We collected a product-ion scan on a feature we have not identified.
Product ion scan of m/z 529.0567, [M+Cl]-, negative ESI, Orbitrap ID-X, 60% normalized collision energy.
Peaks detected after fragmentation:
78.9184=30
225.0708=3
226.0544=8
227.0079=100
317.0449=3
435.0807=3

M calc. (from [M+Cl]-): 529.0567 - 34.9694 = 494.0873 Da
The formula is C22H27BrN2O4S (-0.4 ppm, RDBE 10).
Interpreting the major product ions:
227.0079 C10H12BrO-, loss of C12H15ClN2O3S
78.9184 Br-, loss of C22H27ClN2O4S; bromide
Result: 2-(4-bromo-2-isopropyl-5-methylphenoxy)-N-[4-(1-pyrrolidinylsulfonyl)phenyl]acetamide | C22H27BrN2O4S | Cc1cc(OCC(=O)Nc2ccc(S(=O)(=O)N3CCCC3)cc2)c(C(C)C)cc1Br
